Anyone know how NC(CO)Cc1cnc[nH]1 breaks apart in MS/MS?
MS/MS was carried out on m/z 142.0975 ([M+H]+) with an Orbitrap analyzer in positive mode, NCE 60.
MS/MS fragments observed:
42.0338 [2] [C2H4N+]; 54.0337 [19] [C3H4N+]; 56.0494 [3] [C3H6N+]; 60.0443 [9] [C2H6NO+]; 68.0493 [8]; 80.0493 [3] [C5H6N+]; 81.0446 [100] [C4H5N2+]; 82.0524 [5] [C4H6N2+]; 83.0602 [9] [C4H7N2+]; 95.0603 [21] [C5H7N2+]
